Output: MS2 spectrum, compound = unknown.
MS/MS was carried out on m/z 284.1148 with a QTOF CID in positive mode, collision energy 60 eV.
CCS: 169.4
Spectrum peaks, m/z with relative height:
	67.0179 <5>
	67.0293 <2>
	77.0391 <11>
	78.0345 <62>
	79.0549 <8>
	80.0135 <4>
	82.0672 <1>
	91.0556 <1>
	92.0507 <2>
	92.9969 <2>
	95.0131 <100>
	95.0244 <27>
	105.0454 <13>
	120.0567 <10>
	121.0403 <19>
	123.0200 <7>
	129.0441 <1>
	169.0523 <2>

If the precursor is [M+H]+, then M = 284.1148 - 1.0073 = 283.1075 Da.
Mass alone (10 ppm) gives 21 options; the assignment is C14H13N5O2, error +2.1 ppm, RDBE 11.
Diagnostic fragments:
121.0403 C6H5N2O+, loss of C8H9N3O
120.0567 C6H6N3+, loss of C8H8N2O2
105.0454 C6H5N2+, loss of C8H9N3O2
95.0244 C4H3N2O+, loss of C10H11N3O
80.0135 C4H2NO+, loss of C10H12N4O
78.0345 C5H4N+, loss of C9H10N4O2
Substructure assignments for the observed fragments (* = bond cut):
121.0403 *CCn1nc(*)ccc1=O
95.0244 *c1ccc(=O)n(*)n1
78.0345 *c1ccccn1
The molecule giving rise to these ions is CCCn1nc(-c2nc(-c3ccccn3)no2)ccc1=O (C14H13N5O2).
